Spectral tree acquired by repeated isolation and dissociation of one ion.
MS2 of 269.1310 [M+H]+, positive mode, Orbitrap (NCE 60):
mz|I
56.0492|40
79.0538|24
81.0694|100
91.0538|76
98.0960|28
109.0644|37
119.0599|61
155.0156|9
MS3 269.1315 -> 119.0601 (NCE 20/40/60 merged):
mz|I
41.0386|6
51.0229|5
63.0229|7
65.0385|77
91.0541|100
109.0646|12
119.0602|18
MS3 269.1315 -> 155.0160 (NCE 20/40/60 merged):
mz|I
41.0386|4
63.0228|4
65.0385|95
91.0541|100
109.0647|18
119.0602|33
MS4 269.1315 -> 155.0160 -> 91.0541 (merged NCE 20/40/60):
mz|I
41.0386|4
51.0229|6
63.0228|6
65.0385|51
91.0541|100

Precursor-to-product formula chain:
C13H21N2O2S+ -(C6H14N2)-> C7H7O2S+ -(O2S)-> C7H7+
FORMULA	C13H20N2O2S
SMILES	Cc1ccc(S(=O)(=O)NC2CCCCC2N)cc1
